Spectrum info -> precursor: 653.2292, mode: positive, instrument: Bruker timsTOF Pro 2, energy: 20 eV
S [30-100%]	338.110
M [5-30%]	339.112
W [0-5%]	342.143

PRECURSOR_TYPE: [2M+Na]+
Composition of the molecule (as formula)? C14H16F3N3O2
